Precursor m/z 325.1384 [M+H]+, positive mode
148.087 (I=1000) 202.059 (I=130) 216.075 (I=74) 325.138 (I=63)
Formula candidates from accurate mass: C14H15F3N6 (+0.3 ppm), C16H21FN2O2S (+1.1 ppm), C15H20N2O6 (-3.1 ppm); 22 CHNOPSFCl formulas within 5 ppm. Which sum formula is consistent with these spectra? C14H15F3N6. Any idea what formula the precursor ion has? C14H16F3N6+. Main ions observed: 216.075 C9H9F3N3+; 202.059 C8H7F3N3+; 148.087 C8H10N3+. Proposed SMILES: c1cc(C)nnc1N1CC(N(C)c2nccc(C(F)(F)F)n2)C1. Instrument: Orbitrap ID-X. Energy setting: NCE 30.
